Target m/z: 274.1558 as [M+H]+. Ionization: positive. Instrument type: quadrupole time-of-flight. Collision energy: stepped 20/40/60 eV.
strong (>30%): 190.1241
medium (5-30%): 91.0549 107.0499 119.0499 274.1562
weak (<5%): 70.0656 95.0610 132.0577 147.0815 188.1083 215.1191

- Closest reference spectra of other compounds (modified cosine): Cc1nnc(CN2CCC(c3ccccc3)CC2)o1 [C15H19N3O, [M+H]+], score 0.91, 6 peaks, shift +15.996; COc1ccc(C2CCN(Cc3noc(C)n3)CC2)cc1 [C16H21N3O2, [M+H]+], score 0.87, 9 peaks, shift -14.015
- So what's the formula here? C15H19N3O2
- Peak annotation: 190.1241 C12H16NO+; 119.0499 C8H7O+; 91.0549 C7H7+
- Structure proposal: Cc1nc(CN2CCC(c3ccc(O)cc3)CC2)no1
- What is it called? 4-{1-[(5-methyl-1,2,4-oxadiazol-3-yl)methyl]piperidin-4-yl}phenol
